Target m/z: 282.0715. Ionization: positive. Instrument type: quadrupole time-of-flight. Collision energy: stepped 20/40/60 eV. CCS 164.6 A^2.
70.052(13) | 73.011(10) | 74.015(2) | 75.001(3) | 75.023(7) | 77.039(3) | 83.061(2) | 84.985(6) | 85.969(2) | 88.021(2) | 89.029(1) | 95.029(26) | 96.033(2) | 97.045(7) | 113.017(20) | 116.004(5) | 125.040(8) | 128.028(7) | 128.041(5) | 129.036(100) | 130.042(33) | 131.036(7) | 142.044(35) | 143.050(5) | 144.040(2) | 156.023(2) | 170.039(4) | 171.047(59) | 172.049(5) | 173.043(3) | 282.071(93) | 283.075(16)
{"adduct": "[M+H]+", "formula": "C12H12FN3O2S", "precursor_ion": "C12H13FN3O2S+", "fragments": "131.036 C8H5NO+; 128.028 C4H6N3S+; 125.040 C7H6FO+; 113.017 C4H5N2S+; 97.045 C6H6F+; 95.029 C6H4F+; 84.985 C2HN2S+; 75.023 C6H3+", "diagnostic_ions": "77.039 = phenyl", "smiles": "CCc1nnc(NC(=O)COc2ccc(F)cc2)s1"}
